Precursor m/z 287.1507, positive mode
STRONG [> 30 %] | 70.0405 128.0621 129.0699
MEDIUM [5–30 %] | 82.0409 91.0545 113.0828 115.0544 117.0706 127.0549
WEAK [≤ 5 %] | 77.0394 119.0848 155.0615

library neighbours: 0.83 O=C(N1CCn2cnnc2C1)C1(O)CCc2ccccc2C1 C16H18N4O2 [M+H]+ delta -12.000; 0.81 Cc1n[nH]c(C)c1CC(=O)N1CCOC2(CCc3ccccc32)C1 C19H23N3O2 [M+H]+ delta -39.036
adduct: [M+H]+
formula: C15H18N4O2
precursor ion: C15H19N4O2+
smiles: CN(Cc1nnc[nH]1)C(=O)C1(O)CCc2ccccc2C1
instrument: Bruker timsTOF Pro 2
collision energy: 60 eV
ccs: 163.7
